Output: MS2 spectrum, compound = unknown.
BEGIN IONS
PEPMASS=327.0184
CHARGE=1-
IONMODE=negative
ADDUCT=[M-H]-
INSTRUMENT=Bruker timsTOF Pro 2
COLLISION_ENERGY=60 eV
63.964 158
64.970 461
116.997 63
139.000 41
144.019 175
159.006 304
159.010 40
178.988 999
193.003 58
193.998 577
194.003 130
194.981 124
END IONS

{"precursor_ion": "C11H11ClF3N2O2S-", "formula": "C11H12ClF3N2O2S", "rdbe": "5", "smiles": "O=S(=O)(NC1CCNC1)c1ccc(Cl)c(C(F)(F)F)c1"}
